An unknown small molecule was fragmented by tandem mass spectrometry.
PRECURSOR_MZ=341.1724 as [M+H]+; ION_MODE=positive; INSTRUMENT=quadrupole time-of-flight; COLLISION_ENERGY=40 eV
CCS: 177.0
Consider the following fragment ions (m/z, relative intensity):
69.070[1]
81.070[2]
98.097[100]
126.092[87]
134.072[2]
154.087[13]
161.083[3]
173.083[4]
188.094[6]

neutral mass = 340.1648
precursor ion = C17H21N6O2+
fragments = 188.094 C9H10N5+; 126.092 C7H12NO+; 98.097 C6H12N+
formula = C17H20N6O2
smiles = Cc1cc(C)n2ncc(-c3noc(CN4CCCCCC4=O)n3)c2n1
name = 1-[(3-{5,7-dimethylpyrazolo[1,5-a]pyrimidin-3-yl}-1,2,4-oxadiazol-5-yl)methyl]azepan-2-one
